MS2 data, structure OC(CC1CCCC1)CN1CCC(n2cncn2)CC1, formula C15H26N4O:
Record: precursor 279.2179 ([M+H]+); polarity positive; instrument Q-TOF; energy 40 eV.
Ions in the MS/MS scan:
        mz  abundance        ion
--------------------------------
    67.055      0.139      C5H7+
    69.071      0.066      C5H9+
    79.054      0.088      C6H7+
    81.070      0.181      C6H9+
    84.081      0.353    C5H10N+
    86.097      0.198    C5H12N+
    95.087      0.049     C7H11+
    96.082      0.069    C6H10N+
    98.097      0.513    C6H12N+
   107.085      0.045     C8H11+
   109.101      0.107     C8H13+
   110.097      0.031    C7H12N+
   114.091      0.089   C6H12NO+
   122.074      0.037
   128.107      0.039   C7H14NO+
   138.129      0.059    C9H16N+
   165.115      0.081   C8H13N4+
   192.175      0.219   C13H22N+
   210.187      1.000  C13H24NO+
   279.217      0.039 C15H27N4O+
CCS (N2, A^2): 171.0
